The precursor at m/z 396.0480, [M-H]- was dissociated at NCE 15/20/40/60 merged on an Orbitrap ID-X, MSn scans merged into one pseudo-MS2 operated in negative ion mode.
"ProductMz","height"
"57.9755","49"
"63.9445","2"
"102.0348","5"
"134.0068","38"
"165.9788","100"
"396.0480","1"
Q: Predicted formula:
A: C19H15N3O3S2
Q: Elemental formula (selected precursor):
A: C19H14N3O3S2-
Q: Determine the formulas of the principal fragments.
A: 165.9788 C7H4NS2-; 134.0068 C7H4NS-
Q: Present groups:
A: amide; phenol; methoxy; nitrile; thioether; benzene ring; thiazole
Q: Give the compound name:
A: Tyrphostin AG 825
Q: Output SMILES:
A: COc1cc(C=C(C#N)C(N)=O)cc(CSc2nc3ccccc3s2)c1O
